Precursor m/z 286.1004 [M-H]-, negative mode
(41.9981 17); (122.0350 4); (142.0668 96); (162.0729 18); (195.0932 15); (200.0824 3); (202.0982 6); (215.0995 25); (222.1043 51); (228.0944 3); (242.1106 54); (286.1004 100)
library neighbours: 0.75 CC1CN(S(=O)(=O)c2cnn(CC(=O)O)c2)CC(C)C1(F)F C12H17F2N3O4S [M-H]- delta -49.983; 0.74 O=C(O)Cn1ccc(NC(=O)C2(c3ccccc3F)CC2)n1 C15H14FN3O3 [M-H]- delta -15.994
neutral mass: 287.1081
formula: C12H15F2N3O3
diagnostic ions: 41.9981 = cyanate
rdbe: 6
smiles: O=C(O)Cn1cc(NC(=O)C2CCC(F)(F)CC2)cn1
instrument: Orbitrap ID-X
collision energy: NCE 20%
